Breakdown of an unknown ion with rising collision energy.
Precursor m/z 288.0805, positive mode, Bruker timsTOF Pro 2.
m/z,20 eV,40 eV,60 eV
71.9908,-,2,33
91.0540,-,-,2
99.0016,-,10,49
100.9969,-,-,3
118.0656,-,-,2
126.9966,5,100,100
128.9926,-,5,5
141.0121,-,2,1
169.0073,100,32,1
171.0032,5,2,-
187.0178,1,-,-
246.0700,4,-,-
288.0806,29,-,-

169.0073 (C6H5N2O2S+) dominates at low energy and 126.9966 (C4H3N2OS+) at high energy.
Q: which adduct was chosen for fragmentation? [M+H]+. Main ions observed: 169.0073 C6H5N2O2S+; 126.9966 C4H3N2OS+; 99.0016 C3H3N2S+. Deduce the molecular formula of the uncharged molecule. C14H13N3O2S. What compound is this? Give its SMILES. CC(=O)Nc1nc(C(=O)N2CCc3ccccc32)cs1.
